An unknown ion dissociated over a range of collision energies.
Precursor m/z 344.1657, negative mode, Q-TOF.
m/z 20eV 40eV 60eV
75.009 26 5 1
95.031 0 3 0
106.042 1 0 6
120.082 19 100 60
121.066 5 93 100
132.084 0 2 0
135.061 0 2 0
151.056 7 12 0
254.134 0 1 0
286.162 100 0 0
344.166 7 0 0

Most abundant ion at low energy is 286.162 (C18H21FNO-); at high energy it is 121.066 (C8H9O-).
{"adduct": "[M-H]-", "fragments": "286.162 C18H21FNO-; 151.056 C9H8FO-; 121.066 C8H9O-; 120.082 C8H10N-", "formula": "C20H24FNO3", "smiles": "Cc1cc(C)cc(OCC(=O)NCC(CO)Cc2ccc(F)cc2)c1"}
